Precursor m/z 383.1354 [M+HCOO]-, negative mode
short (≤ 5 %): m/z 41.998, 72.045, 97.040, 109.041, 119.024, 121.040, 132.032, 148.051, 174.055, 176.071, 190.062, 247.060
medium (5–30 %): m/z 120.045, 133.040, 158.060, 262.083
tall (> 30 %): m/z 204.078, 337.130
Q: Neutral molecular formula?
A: C18H18N4O3
Q: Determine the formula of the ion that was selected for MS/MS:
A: C19H19N4O5-
Q: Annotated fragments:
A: 337.130 C18H17N4O3-, 204.078 C10H10N3O2-, 133.040 C7H5N2O-
Q: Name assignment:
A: 2-[5-(5-ETHYL-1,3,4-OXADIAZOL-2-YL)-2-OXO-1,2-DIHYDROPYRIDIN-1-YL]-N-(4-METHYLPHENYL)ACETAMIDE
Q: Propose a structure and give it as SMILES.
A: CCc1nnc(-c2ccc(=O)n(CC(=O)Nc3ccc(C)cc3)c2)o1
Q: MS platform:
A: Orbitrap ID-X, MSn scans merged into one pseudo-MS2
Q: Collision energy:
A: stepped or merged NCE 15/20/40/60
